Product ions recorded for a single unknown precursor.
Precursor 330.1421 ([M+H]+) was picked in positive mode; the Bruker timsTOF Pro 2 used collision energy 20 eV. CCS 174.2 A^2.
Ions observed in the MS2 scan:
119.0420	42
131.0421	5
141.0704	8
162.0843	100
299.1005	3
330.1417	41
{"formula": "C18H17F2N3O", "smiles": "CN(Cc1nccn1C(F)F)C(=O)Cc1ccc2ccccc2c1"}
